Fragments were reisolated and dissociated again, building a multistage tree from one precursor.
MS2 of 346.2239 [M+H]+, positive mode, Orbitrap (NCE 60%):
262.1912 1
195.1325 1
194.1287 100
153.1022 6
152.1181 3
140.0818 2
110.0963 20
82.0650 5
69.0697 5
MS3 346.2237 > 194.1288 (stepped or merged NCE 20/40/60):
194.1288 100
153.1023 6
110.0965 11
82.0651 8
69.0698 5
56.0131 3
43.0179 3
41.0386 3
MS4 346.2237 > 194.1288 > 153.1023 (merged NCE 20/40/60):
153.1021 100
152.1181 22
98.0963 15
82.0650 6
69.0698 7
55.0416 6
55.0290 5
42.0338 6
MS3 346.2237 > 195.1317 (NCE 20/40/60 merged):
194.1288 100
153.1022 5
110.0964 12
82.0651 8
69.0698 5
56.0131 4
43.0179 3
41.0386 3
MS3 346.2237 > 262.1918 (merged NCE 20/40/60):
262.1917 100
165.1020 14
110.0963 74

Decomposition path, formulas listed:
C18H28N5O2+ -(C8H12N2O)-> C10H16N3O+ -(C2H3N)-> C8H13N2O+
C18H28N5O2+ -(C3H4N2O)-> C15H24N3O+
Question: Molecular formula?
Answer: C18H27N5O2
Question: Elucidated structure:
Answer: Cc1nc(CN2CCC(COc3ccc(C(C)(C)C)nn3)CC2)no1
